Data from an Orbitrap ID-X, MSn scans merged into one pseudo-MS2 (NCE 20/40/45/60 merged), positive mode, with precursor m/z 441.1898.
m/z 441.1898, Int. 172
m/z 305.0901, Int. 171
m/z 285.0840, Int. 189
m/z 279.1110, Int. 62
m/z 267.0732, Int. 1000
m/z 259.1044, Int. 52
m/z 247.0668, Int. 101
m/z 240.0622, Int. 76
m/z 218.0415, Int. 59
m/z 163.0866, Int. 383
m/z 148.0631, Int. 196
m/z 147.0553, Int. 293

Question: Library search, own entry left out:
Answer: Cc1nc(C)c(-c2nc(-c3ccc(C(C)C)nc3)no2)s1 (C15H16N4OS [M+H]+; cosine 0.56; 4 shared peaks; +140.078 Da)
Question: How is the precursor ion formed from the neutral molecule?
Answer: [M+H]+
Question: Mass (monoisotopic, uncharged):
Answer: 440.1824
Question: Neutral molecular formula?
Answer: C24H23F3N4O
Question: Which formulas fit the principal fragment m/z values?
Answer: 267.0732 C16H9F2N2+; 163.0866 C9H11N2O+; 147.0553 C8H7N2O+
Question: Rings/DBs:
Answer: 14
Question: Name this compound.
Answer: Nav1.1 activator 1
Question: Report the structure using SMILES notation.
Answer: CC(C)c1ccc(NC(=O)c2c(-c3cc(F)ccc3F)ccnc2N2CCC(F)C2)cn1
